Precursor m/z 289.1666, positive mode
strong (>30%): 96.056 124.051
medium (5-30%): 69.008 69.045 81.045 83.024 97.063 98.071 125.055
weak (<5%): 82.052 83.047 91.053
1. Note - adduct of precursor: [M+H]+
2. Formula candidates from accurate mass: C7H22ClFN8O (+1.4 ppm), C15H20N4O2 (+2.4 ppm), C10H20F4N4O (+6.9 ppm); 15 CHNOPSFCl formulas within 10 ppm
3. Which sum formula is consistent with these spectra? C15H20N4O2
4. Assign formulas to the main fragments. 124.051 C5H6N3O+; 98.071 C4H8N3+; 96.056 C4H6N3+
5. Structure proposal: Cc1ccccc1OC(C)CNC(=O)Nc1ccn(C)n1
6. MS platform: Bruker timsTOF Pro 2
7. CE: 60 eV
8. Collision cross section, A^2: 167.8
